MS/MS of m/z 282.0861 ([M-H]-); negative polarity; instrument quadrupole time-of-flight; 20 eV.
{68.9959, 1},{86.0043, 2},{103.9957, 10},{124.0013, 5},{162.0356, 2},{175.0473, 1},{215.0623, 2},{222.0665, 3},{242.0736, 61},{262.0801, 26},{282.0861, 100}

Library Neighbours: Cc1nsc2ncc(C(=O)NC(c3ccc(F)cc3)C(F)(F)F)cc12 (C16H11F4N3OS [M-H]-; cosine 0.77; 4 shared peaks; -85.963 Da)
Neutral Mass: 283.0932
Formula: C13H12F3N3O
Precursor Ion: C13H11F3N3O-
Fragments: 262.0801 C13H10F2N3O-, 242.0736 C13H9FN3O-, 103.9957 C3F2NO-
Smiles: O=C(NCC(F)(F)F)c1ccc(Cn2cccn2)cc1
